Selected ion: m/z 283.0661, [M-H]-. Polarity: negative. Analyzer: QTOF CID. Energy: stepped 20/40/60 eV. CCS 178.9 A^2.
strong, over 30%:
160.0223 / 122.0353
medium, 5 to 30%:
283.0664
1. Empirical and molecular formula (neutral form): C14H12N4OS
2. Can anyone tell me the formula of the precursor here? C14H11N4OS-
3. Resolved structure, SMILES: O=C(NCc1cc[nH]n1)c1cnc(-c2ccccc2)s1
